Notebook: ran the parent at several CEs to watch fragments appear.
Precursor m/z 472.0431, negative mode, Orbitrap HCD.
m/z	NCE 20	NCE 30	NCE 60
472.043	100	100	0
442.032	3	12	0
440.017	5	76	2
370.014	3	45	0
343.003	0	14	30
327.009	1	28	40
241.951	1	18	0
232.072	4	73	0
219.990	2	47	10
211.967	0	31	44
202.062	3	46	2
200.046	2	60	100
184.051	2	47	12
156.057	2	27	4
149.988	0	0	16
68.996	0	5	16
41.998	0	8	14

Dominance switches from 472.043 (C20H15Cl2F3N3O3-) to 200.046 (C10H6N3O2-) across the collision energy range.
Q: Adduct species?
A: [M-H]-
Q: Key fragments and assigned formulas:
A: 442.032 C19H13Cl2F3N3O2-, 440.017 C19H11Cl2F3N3O2-, 327.009 C17H9Cl2N2O-, 211.967 C9H4Cl2NO-, 200.046 C10H6N3O2-, 184.051 C10H6N3O-, 156.057 C9H6N3-, 68.996 CF3-
Q: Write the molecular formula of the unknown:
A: C20H16Cl2F3N3O3
Q: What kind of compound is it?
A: Benzenoids > Benzene and substituted derivatives > Benzoic acids and derivatives
Q: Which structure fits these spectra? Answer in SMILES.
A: CON=CNC(=O)c1ccc(C2=NOC(c3cc(Cl)cc(Cl)c3)(C(F)(F)F)C2)cc1C
Q: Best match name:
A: Fluxametamide
